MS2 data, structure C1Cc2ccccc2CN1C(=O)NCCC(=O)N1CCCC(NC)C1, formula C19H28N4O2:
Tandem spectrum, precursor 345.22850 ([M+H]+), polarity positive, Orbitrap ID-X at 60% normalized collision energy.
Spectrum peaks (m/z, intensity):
* 56.04926 <4>
* 84.08043 <100>
* 117.06960 <4>
* 134.09612 <23>
* 138.09106 <7>
* 142.06490 <4>
* 160.07537 <24>
* 181.09700 <13>
